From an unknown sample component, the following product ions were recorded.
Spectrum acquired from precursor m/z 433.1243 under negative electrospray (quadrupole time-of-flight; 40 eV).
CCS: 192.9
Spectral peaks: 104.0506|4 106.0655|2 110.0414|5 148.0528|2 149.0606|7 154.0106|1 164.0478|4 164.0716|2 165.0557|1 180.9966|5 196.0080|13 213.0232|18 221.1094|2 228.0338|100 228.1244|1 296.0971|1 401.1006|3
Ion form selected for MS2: [M-H]-
So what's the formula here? C21H23FN2O5S
What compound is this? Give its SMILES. C(=O)(Cc1ccc(S(=O)(=O)N2CCC(C(=O)Nc3ccc(F)cc3)CC2)cc1)OC
